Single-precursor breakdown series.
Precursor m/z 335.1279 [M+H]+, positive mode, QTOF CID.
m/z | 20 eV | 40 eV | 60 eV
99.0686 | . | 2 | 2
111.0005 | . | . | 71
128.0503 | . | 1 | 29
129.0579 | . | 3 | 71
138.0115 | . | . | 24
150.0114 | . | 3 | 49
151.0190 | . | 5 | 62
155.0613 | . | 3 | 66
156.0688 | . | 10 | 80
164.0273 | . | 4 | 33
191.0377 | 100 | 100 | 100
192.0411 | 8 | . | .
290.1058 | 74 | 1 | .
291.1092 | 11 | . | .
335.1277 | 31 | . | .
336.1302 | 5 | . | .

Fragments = 290.1058 C15H17ClN3O+, 191.0377 C10H8ClN2+, 156.0688 C10H8N2+, 155.0613 C10H7N2+, 128.0503 C9H6N+, 111.0005 C6H4Cl+
Formula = C16H19ClN4O2
Smiles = CC1OCCN(Cc2ccn(-c3ccc(Cl)cc3)n2)C1C(N)=O
